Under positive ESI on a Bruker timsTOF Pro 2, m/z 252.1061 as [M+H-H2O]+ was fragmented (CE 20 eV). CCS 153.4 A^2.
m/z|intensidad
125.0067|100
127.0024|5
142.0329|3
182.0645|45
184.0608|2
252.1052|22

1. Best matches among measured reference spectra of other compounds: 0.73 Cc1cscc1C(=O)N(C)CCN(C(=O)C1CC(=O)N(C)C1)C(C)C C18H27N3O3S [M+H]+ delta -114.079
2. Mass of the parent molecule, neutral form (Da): 269.1086
3. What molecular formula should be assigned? C13H19NO3S
4. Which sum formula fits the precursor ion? C13H18NO2S+
5. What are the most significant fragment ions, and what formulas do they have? 182.0645 C9H12NOS+; 142.0329 C6H8NOS+; 125.0067 C6H5OS+
6. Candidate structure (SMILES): Cc1ccsc1C(=O)NC(C)(C)C(C)(C)C(=O)O
